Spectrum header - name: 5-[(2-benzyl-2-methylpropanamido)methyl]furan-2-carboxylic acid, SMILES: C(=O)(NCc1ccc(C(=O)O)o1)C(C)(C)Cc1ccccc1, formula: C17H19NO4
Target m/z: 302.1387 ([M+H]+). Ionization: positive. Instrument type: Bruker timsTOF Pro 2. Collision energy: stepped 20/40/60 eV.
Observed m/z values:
(69.034, 6) "C4H5O+",(79.018, 40) "C5H3O+",(91.055, 100) "C7H7+",(95.014, 8) "C5H3O2+",(97.029, 26) "C5H5O2+",(105.071, 8),(125.024, 97) "C6H5O3+",(133.102, 93) "C10H13+",(159.081, 10) "C11H11O+",(161.097, 7) "C11H13O+",(187.076, 6),(227.107, 40) "C15H15O2+",(255.102, 6) "C16H15O3+",(256.134, 5) "C16H18NO2+",(284.128, 12) "C17H18NO3+",(302.139, 14) "C17H20NO4+"
CCS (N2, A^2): 168.7
